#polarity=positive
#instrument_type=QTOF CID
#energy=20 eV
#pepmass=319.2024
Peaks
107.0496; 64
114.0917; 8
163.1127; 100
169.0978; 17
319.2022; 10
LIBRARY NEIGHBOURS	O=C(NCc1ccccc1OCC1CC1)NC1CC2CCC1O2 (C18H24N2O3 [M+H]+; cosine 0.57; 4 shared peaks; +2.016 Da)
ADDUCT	[M+H]+
NEUTRAL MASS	318.1943
FORMULA	C18H26N2O3
FRAGMENTS	169.0978 C8H13N2O2+, 163.1127 C11H15O+, 114.0917 C6H12NO+, 107.0496 C7H7O+
NAME	1-{[4-(2-methylpropoxy)phenyl]methyl}-3-[(1S,2R,4R)-7-oxabicyclo[2.2.1]heptan-2-yl]urea
SMILES	CC(C)COc1ccc(CNC(=O)NC2CC3CCC2O3)cc1
